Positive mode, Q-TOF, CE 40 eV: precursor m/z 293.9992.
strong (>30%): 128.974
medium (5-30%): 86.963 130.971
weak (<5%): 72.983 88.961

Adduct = [M+H-CH3OH]+
Formula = C14H12ClNO4S
Fragments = 128.974 C5H2ClO2+; 72.983 C3H2Cl+
Groups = ester; amide; methoxy; furan; thiophene; aryl chloride
Smiles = C(=O)(OC)c1c(NC(=O)c2ccoc2Cl)sc2c1CCC2
